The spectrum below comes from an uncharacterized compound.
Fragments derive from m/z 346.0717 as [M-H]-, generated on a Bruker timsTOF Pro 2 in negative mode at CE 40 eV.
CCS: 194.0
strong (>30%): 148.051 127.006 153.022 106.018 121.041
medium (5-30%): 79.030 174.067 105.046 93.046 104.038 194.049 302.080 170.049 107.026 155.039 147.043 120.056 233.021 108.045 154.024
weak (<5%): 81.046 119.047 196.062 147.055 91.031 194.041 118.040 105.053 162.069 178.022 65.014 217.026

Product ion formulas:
153.022 C7H6ClN2-, 148.051 C7H6N3O-, 127.006 C5H4ClN2-
Peak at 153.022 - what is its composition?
C7H6ClN2-
Precursor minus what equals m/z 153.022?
C8H7N3O3
State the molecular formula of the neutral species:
C15H14ClN5O3
Annotation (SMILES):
O=C(O)c1cnc(C(=O)N2CCN(c3ccc(Cl)cn3)CC2)cn1
Which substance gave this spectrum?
5-[4-(5-chloropyridin-2-yl)piperazine-1-carbonyl]pyrazine-2-carboxylic acid
